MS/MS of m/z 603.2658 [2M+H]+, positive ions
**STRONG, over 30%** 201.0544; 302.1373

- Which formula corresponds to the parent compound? C15H18F3NO2
- Rings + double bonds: 6
- Instrument: Bruker timsTOF Pro 2
- Energy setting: 60 eV
- Collision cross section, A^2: 231.6
